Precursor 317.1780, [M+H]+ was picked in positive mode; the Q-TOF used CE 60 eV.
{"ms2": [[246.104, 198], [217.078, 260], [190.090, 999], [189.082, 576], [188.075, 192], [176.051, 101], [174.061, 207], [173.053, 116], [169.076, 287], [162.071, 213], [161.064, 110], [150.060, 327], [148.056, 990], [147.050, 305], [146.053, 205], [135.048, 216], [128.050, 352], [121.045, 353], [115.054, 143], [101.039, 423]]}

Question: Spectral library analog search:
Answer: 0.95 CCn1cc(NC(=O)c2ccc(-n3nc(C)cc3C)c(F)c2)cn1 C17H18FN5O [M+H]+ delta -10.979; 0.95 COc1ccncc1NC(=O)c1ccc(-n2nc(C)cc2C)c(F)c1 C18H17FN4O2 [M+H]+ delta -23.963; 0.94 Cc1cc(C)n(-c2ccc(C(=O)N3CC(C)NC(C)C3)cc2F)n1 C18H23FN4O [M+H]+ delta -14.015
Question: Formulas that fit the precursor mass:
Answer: C16H28O4S (-0.3 ppm), C17H21FN4O (+2.5 ppm), C17H29FS2 (+4.0 ppm), C14H25FN4OS (-8.2 ppm); 25 CHNOPSFCl formulas within 10 ppm
Question: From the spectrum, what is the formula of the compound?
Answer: C17H21FN4O
Question: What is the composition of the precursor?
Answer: C17H22FN4O+
Question: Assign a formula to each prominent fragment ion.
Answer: 190.090 C11H11FN2+, 189.082 C11H10FN2+, 150.060 C8H7FN2+, 148.056 C9H7FN+, 147.050 C9H6FN+
Question: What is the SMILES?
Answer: Cc1cc(C)n(-c2ccc(C(=O)N3CCNC(C)C3)cc2F)n1
